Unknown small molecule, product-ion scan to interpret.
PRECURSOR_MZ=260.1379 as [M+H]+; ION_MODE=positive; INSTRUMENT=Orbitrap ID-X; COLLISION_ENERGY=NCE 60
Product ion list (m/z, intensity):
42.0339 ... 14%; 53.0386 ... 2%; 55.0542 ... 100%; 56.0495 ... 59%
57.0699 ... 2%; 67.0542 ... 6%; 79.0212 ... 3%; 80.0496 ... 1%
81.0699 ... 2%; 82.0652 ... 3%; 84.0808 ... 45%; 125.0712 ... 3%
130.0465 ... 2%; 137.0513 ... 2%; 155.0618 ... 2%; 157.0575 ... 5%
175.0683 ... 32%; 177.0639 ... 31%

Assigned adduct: [M+H]+. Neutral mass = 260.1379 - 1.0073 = 259.1306 Da.
Elemental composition C12H16F3N3 (+3.8 ppm, RDBE 5), picked from 6 formulas within 5 ppm.
Breaking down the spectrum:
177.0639 C7H8F3N2+, loss of C5H9N
84.0808 C5H10N+, loss of C7H7F3N2; tetrahydropyridinium (piperidine type)
56.0495 C3H6N+, loss of C9H11F3N2
55.0542 C4H7+, loss of C8H10F3N3
42.0339 C2H4N+, loss of C10H13F3N2
Which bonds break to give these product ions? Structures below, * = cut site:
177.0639 *N(C)c1ccnc(C(F)(F)F)c1
84.0808 *C1CCNCC1
All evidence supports C12H16F3N3 with the connectivity C1CNCCC1N(C)c1ccnc(C(F)(F)F)c1.
